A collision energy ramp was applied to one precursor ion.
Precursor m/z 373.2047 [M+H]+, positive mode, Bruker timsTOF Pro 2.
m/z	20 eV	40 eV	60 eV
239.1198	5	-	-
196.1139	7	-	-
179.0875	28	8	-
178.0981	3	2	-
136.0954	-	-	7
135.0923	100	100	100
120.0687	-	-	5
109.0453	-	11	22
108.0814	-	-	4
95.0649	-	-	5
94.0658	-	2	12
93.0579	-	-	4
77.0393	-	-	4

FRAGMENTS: 179.0875 C11H12FO+, 109.0453 C7H6F+
FORMULA: C20H25FN4O2
SMILES: Cn1ncc2c1CCCC2NC(=O)NC(c1ccc(F)cc1)C1CCCO1
